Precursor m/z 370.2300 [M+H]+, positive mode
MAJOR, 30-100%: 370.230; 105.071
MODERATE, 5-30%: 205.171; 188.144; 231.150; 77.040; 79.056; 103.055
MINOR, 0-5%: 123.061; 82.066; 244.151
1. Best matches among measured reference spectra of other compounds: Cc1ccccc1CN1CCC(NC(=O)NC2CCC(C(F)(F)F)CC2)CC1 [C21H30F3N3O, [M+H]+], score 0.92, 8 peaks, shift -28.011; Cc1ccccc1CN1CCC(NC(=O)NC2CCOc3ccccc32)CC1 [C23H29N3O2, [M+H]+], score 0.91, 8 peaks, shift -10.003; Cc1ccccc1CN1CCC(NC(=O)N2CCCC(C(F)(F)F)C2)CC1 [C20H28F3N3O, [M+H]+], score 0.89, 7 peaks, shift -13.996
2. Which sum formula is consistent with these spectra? C22H28FN3O
3. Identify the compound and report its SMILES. c1cccc(C)c1CN1CCC(NC(=O)NCc2ccc(F)c(C)c2)CC1
4. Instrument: Bruker timsTOF Pro 2
5. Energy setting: 20/40/60 eV combined
6. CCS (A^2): 192.9
